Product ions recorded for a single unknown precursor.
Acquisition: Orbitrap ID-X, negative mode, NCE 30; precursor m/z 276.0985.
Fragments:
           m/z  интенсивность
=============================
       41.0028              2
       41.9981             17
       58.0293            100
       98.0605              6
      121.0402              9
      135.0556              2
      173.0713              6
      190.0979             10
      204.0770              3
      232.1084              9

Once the [M-H]- adduct is accounted for, M = 276.0985 + 1.0073 = 277.1058 Da.
Candidates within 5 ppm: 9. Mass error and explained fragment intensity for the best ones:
C11H17F2N3OS -0.9 ppm, 89%
C9H19F3NO3P +1.1 ppm, 77%
C8H16ClN7O2 +1.4 ppm, 91%
C13H15N3O4 -1.7 ppm, 100%
C8H15F4N3O3 +3.0 ppm, 78%
C13H15N3O4 explains the most fragment signal, so it is taken as the formula (-1.7 ppm, 8 rings plus double bonds).
Formulas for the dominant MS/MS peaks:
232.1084 C12H14N3O2-, loss of carbon dioxide (CO2)
190.0979 C10H12N3O-, loss of C3H2O3
121.0402 C6H5N2O-, loss of C7H9NO3
58.0293 C2H4NO-, loss of C11H10N2O3
41.9981 CNO-, loss of C12H14N2O3; cyanate
Assign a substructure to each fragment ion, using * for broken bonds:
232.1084 *c1ccc(C(=O)N2CCC(NC(C)=O)C2)cn1
190.0979 *NC1CCN(C(=O)c2ccc(*)nc2)C1
58.0293 *NC(C)=O
We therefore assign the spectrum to O=C(O)c1ccc(C(=O)N2CCC(NC(C)=O)C2)cn1, a compound of formula C13H15N3O4.
